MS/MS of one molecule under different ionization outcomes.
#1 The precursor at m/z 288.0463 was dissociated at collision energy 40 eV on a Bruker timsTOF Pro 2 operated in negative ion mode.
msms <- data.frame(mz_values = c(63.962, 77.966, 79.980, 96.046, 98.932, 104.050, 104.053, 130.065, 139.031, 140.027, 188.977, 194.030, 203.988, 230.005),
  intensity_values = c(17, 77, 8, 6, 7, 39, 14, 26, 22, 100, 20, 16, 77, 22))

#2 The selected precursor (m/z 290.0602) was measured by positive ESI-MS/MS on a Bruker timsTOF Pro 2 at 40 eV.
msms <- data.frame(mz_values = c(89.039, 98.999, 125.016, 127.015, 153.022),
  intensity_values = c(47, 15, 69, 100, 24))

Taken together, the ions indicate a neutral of 289.0536 from 288.0463 as [M-H]-; 289.0529 from 290.0602 as [M+H]+.
Elemental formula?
C12H16ClNO3S
List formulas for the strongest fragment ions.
from the [M-H]- precursor, 230.005 C9H9ClNO2S-, 203.988 C7H7ClNO2S-, 188.977 C7H6ClO2S-, 77.966 NO2S-, 63.962 O2S-
Molecular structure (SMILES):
Cc1ccc(Cl)c(S(=O)(=O)NC2CC(CO)C2)c1
